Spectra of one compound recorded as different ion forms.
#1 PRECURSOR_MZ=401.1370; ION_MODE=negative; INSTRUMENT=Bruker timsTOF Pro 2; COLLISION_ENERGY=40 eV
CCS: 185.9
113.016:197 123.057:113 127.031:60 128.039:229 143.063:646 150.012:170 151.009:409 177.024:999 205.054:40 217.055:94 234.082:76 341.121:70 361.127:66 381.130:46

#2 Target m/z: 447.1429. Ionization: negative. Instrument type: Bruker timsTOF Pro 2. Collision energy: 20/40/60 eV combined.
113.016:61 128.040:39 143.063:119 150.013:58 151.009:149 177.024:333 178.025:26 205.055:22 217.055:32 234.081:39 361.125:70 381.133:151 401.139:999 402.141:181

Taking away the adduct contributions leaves 402.1443 from 401.1370 as [M-H]-, 402.1447 from 447.1429 as [M+HCOO]-.
What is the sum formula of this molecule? C16H21F3N6OS. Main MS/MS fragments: from the [M+HCOO]- precursor, 401.139 C16H20F3N6OS-; 361.125 C16H18FN6OS-; 234.081 C10H12N5S-; 150.013 C6H4N3S-; 143.063 C6H8FN2O-. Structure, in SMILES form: CC(C(=O)NCC1CC(Nc2ncnc3scnc23)C1)N(C)CC(F)(F)F.
